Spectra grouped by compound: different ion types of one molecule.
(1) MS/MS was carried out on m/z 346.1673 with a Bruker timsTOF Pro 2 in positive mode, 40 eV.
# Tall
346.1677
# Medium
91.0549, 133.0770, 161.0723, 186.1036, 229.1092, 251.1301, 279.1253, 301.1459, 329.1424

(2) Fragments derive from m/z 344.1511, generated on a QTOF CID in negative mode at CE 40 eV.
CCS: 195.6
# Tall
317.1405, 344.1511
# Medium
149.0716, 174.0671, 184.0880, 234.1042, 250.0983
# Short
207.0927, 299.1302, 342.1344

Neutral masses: 345.1600 from 346.1673 as [M+H]+; 345.1584 from 344.1511 as [M-H]-.
FORMULA: C20H19N5O
FRAGMENTS: from the [M-H]- precursor, 317.1405 C19H17N4O-; 299.1302 C19H15N4-; 184.0880 C11H10N3-; 174.0671 C9H8N3O-; 149.0716 C8H9N2O-
SMILES: Oc1nc(C2CC2)nc2c1CN(c1ccnc(Cc3ccccc3)n1)C2
